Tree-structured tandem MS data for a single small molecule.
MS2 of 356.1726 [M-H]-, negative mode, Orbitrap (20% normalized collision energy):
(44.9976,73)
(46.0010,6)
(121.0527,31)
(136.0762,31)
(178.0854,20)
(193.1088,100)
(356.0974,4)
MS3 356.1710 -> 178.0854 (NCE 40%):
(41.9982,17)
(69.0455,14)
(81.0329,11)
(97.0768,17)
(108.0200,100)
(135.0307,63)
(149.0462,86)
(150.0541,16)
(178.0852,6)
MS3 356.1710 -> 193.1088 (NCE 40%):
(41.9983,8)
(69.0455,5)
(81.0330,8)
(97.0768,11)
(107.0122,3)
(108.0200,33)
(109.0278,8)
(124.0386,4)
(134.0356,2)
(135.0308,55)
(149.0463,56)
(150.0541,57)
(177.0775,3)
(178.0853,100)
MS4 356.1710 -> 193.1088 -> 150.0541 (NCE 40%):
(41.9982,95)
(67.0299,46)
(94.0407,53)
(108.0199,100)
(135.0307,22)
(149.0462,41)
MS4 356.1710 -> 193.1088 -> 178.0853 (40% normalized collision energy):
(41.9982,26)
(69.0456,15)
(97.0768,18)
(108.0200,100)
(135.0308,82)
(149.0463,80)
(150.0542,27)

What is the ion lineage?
C18H22N5O3- -(C10H12NO2)-> C8H10N4O-
C18H22N5O3- -(C9H9NO2)-> C9H13N4O- -(C3H7)-> C6H6N4O-
C18H22N5O3- -(C9H9NO2)-> C9H13N4O- -(CH3)-> C8H10N4O-
Q: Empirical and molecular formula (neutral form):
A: C18H23N5O3
Q: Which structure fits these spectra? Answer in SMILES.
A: COc1ccc(NC(=O)Nc2cnc(OC)nc2N2CCCC2)c(C)c1
